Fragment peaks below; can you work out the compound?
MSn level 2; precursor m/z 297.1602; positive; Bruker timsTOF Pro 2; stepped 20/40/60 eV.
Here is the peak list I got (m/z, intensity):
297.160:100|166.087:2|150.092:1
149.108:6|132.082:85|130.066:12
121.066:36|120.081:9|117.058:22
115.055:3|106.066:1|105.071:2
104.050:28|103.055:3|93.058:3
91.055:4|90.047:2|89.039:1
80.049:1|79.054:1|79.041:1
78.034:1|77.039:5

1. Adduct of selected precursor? [M+H]+
2. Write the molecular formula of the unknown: C18H20N2O2
3. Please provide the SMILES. COc1ccc(CC(=O)NCC2(c3ccncc3)CC2)cc1
4. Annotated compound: 2-(4-methoxyphenyl)-N-{[1-(pyridin-4-yl)cyclopropyl]methyl}acetamide
